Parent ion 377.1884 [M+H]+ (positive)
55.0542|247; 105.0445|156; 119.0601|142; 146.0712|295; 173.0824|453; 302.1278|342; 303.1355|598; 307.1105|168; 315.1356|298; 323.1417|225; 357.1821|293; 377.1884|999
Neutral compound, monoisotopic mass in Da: 376.1812. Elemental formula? C21H21FN6. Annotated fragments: 303.1355 C17H15N6+; 302.1278 C17H14N6+; 173.0824 C9H9N4+. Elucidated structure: Cc1c(F)c(Nc2ccc(-c3cn(C)cn3)cn2)cc2c1ncn2CC1CC1. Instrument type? Orbitrap ID-X, MSn scans merged into one pseudo-MS2. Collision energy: stepped or merged NCE 20/40/45/60.
